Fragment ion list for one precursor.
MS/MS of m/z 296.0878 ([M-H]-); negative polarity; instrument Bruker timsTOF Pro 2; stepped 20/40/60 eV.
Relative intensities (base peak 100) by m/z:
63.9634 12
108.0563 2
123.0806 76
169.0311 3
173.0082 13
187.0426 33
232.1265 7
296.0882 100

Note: [M-H]- assumed; M = 296.0878 + 1.0073 = 297.0951 Da.
The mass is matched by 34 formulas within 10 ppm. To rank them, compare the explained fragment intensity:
C13H16FN3O2S +1.2 ppm, 100%
C10H17F2N3O3S -2.7 ppm, 100%
C8H19N5O3S2 +7.2 ppm, 100%
On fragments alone C13H16FN3O2S and C8H19N5O3S2 are a draw. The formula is C13H16FN3O2S (+1.2 ppm, RDBE 7).
Observed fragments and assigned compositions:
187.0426 C6H9N3O2S-, loss of C7H6F
173.0082 C7H6FO2S-, loss of C6H9N3
63.9634 O2S-, loss of C13H15FN3
Our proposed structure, CCc1[nH]nc(NS(=O)(=O)Cc2ccc(F)cc2)c1C, matches the formula C13H16FN3O2S.
